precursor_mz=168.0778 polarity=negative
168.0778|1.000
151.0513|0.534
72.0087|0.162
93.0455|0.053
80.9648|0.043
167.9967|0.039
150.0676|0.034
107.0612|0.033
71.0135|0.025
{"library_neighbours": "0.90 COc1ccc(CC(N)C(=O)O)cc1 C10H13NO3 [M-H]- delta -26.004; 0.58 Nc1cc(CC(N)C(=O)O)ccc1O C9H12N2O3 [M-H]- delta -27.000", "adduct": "[M-H]-", "candidate_formulas": "C7H11N3O2 (-0.3 ppm)", "formula": "C7H11N3O2", "instrument": "Orbitrap ID-X", "collision_energy": "merged NCE 20/30/60"}
